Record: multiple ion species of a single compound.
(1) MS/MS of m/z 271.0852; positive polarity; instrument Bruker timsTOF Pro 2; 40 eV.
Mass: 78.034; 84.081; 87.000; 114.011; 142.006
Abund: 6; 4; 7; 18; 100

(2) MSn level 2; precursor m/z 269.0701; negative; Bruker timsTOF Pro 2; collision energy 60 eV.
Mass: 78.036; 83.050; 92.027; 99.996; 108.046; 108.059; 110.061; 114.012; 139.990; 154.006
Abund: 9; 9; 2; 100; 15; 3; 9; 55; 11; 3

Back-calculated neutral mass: 270.0779 from 271.0852 as [M+H]+, 270.0774 from 269.0701 as [M-H]-.
formula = C12H15ClN2O3
fragments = from the [M-H]- precursor, 139.990 C6H3ClNO-, 114.012 C5H5ClN-, 108.046 C6H6NO-, 99.996 C4H3ClN-, 78.036 C5H4N-
smiles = Cn1cc(Cl)cc1C(=O)N1CCCCC1C(=O)O
